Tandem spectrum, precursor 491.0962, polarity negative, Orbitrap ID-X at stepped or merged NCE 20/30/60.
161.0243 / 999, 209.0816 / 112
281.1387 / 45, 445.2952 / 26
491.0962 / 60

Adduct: [M+Cl]-
Neutral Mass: 456.1268
Candidate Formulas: C20H24O12 (0.0 ppm), C14H23ClF2N8O3S (-0.5 ppm), C16H28F4O6S2 (+1.0 ppm), C17H16F4N8O3 (-3.0 ppm); 168 CHNOPSFCl formulas within 5 ppm
Formula: C20H24O12
Class: Coumarin glycosides
Np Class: Shikimates and Phenylpropanoids > Coumarins > Simple coumarins
Smiles: O=c1ccc2ccc(OC3OC(COC4OCC(O)C(O)C4O)C(O)C(O)C3O)cc2o1
